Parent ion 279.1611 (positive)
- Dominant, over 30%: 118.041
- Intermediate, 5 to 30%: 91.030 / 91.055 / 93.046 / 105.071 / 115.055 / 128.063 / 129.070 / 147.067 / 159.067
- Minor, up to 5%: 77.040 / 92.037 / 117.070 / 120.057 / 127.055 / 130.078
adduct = [M+H]+
candidate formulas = C17H18N4 (+2.4 ppm), C9H22N6O2S (+4.8 ppm), C11H20F2N4O2 (-5.8 ppm), C14H24F2OS (+8.0 ppm), C14H22N4S (-9.7 ppm); 15 CHNOPSFCl formulas within 10 ppm
formula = C17H18N4
fragments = 147.067 C7H7N4+, 118.041 C6H4N3+, 115.055 C9H7+
smiles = Cc1cccc(C2CCN(c3ncnc4[nH]ccc34)C2)c1
instrument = Bruker timsTOF Pro 2
collision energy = 60 eV
ccs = 170.6
